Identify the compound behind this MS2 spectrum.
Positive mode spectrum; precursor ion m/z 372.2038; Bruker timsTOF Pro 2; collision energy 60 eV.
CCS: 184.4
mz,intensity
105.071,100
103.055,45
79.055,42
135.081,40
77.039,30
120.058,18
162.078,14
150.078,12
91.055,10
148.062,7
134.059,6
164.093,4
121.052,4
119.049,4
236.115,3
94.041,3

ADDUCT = [M+H]+
NEUTRAL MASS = 371.1957
DIAGNOSTIC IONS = 91.055 = benzyl/tropylium; 77.039 = phenyl
FORMULA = C19H25N5O3
RDBE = 10
GROUPS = alcohol, methoxy, benzene ring, imidazole, pyrimidine
NAME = (2R,3R)-2-(6-{[2-(2-methoxyphenyl)ethyl](methyl)amino}-9H-purin-9-yl)butane-1,3-diol
SMILES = COc1ccccc1CCN(C)c1ncnc2c1ncn2C(CO)C(C)O
